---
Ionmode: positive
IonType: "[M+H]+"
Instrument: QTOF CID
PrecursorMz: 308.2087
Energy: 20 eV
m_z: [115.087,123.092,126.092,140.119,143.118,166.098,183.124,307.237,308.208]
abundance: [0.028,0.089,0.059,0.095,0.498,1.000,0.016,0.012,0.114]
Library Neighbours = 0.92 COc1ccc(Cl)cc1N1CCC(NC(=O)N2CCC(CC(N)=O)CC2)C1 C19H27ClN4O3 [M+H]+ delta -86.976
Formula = C15H25N5O2
Smiles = C(C(C)CNC(=O)NC1CC(=O)N(C(C)C)C1)n1cccn1
